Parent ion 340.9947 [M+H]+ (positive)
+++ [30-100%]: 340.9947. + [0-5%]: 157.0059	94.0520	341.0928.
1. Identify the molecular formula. C13H13BrN2O2S
2. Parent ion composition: C13H14BrN2O2S+
3. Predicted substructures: sulfonamide; benzene ring; pyridine; aryl bromide
4. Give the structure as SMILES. Cc1cc(Br)c(S(=O)(=O)Nc2ccncc2)cc1C
5. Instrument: Orbitrap ID-X
6. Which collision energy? NCE 20%
